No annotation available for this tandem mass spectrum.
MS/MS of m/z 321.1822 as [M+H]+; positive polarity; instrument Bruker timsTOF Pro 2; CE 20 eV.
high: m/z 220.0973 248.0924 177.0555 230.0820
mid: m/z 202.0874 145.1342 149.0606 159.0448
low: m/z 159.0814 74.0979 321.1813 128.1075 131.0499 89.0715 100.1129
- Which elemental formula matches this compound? C17H24N2O4
- Tentative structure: CC(NC(=O)CCc1ccccc1C(=O)O)C(=O)NC(C)(C)C
- What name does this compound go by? 2-(2-{[1-(tert-butylcarbamoyl)ethyl]carbamoyl}ethyl)benzoic acid
